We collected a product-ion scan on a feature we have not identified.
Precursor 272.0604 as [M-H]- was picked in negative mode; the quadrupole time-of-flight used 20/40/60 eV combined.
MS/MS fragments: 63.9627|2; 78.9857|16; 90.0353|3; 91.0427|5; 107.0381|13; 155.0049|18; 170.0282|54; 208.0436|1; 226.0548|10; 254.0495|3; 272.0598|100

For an [M-H]- ion, the uncharged species has mass 272.0604 + 1.0073 = 273.0677 Da.
formula_candidates=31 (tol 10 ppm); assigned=C11H15NO5S; error=+2.1 ppm; rdbe=5
What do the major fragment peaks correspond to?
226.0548 C10H12NO3S-, loss of formic acid (or H2O + CO) (CH2O2)
170.0282 C7H8NO2S-, loss of C4H6O3
155.0049 C6H5NO2S-, loss of C5H9O3
91.0427 C6H5N-, loss of C5H9O5S
78.9857 CH3O2S-, loss of C10H11NO3
This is 2-hydroxy-3-[(2-methanesulfonylphenyl)amino]-2-methylpropanoic acid (C11H15NO5S): CC(O)(CNc1ccccc1S(C)(=O)=O)C(=O)O
